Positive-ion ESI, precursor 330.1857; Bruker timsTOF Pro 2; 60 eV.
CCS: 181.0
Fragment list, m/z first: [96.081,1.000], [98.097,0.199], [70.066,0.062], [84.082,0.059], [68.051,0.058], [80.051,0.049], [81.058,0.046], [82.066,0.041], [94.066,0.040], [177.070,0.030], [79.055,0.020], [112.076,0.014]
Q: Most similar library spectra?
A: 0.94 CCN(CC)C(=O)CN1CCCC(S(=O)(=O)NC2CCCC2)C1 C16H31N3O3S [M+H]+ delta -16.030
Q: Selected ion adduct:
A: [M+H]+
Q: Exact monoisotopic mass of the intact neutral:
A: 329.1773
Q: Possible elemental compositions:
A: C15H27N3O3S (+3.4 ppm), C9H28N7O2PS (+6.5 ppm), C12H25F2N3O5 (+6.7 ppm), C16H28NO4P (+8.6 ppm); 31 CHNOPSFCl formulas within 10 ppm
Q: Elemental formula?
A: C15H27N3O3S
Q: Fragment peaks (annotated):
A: 98.097 C6H12N+; 96.081 C6H10N+; 84.082 C5H10N+; 82.066 C5H8N+; 81.058 C5H7N+; 80.051 C5H6N+; 70.066 C4H8N+; 68.051 C4H6N+
Q: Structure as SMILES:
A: O=C(CN1CCCC(S(=O)(=O)NC2CCCC2)C1)NC1CC1
Q: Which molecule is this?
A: 2-[3-(cyclopentylsulfamoyl)piperidin-1-yl]-N-cyclopropylacetamide
